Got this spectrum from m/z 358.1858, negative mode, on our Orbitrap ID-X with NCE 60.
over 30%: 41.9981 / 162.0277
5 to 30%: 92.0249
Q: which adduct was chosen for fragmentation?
[M-H]-
Give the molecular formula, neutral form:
C16H24F3N5O
What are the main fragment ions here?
162.0277 C5H3F3N3-; 92.0249 C4H2N3-; 41.9981 CNO-
Key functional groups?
urea, pyrimidine, trifluoromethyl
Assigned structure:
CC1(C)CCCN(C(=O)NCCNc2nccc(C(F)(F)F)n2)CC1
